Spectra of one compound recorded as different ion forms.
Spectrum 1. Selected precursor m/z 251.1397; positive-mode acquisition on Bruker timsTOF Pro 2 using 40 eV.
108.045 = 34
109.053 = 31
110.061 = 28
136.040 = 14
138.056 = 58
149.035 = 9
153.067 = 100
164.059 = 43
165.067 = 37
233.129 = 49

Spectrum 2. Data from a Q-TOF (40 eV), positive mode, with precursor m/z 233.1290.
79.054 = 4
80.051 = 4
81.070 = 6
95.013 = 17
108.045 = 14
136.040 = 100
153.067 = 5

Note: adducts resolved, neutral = 250.1324 from 251.1397 as [M+H]+, 250.1323 from 233.1290 as [M+H-H2O]+.
1. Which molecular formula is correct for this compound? C13H18N2O3
2. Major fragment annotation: from the [M+H-H2O]+ precursor, 153.067 C7H9N2O2+; 136.040 C7H6NO2+; 108.045 C6H6NO+; 95.013 C5H3O2+; 81.070 C6H9+
3. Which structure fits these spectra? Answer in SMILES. Cn1cc(C(=O)NCC2(O)CCCC2)ccc1=O
